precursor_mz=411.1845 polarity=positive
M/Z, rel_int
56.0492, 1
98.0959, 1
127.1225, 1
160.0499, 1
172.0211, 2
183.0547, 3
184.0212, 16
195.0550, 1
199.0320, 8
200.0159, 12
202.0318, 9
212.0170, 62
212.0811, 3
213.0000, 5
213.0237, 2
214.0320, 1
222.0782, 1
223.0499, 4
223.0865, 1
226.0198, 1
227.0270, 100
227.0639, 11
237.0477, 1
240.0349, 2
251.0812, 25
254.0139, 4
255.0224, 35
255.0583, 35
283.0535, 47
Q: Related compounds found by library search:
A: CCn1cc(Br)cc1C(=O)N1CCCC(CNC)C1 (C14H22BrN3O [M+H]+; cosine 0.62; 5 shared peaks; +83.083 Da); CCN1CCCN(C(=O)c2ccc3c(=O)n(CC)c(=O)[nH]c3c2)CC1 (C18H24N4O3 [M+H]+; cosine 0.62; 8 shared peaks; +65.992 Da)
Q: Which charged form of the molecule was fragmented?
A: [M+H]+
Q: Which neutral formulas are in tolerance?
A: C22H26N4O2S (-1.0 ppm), C16H29Cl2FN6O (+2.0 ppm), C15H28F5N2O3P (+3.5 ppm); 64 CHNOPSFCl formulas within 5 ppm
Q: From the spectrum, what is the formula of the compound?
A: C22H26N4O2S
Q: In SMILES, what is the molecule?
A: CCCN1CCN(C(=O)c2ccc3c(c2)Sc2ncccc2C(=O)N3CC)CC1
Q: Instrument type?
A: Orbitrap ID-X
Q: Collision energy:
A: 60% (normalized)
